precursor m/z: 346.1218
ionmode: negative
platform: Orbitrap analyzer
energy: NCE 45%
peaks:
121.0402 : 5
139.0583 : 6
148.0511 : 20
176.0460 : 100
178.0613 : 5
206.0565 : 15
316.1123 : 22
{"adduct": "[M-H]-", "neutral_mass": "347.1304", "candidate_formulas": "C17H21N3O3S (-3.7 ppm), C14H22ClF4NO2 (+4.5 ppm), C13H22F4NO3P (+5.0 ppm); 35 CHNOPSFCl formulas within 5 ppm", "formula": "C17H21N3O3S", "fragments": "316.1123 C16H18N3O2S-, 148.0511 C7H6N3O-, 121.0402 C6H5N2O-", "smiles": "c1cccc(-n2cc(C(=O)N3CCCC(S(C)(=O)=O)CC3)cn2)c1"}
